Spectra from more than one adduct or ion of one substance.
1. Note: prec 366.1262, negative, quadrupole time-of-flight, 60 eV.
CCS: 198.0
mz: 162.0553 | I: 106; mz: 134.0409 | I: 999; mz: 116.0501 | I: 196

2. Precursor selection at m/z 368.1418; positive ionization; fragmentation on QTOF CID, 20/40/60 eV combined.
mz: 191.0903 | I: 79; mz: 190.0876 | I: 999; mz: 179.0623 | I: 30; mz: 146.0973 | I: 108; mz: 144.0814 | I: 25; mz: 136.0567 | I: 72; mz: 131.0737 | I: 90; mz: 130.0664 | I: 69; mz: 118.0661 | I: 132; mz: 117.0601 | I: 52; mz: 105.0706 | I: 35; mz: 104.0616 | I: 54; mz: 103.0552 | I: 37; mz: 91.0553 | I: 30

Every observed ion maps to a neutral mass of 367.1335 from 366.1262 as [M-H]-; 367.1345 from 368.1418 as [M+H]+.
{"formula": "C20H18FN3O3", "fragments": "from the [M-H]- precursor, 162.0553 C9H8NO2-, 134.0409 C8H5FN-, 116.0501 C8H6N-", "name": "5-fluoro-N-{1-[3-(2-oxo-1,3-oxazolidin-3-yl)phenyl]ethyl}-1H-indole-2-carboxamide", "smiles": "CC(NC(=O)c1cc2cc(F)ccc2[nH]1)c1cccc(N2CCOC2=O)c1"}
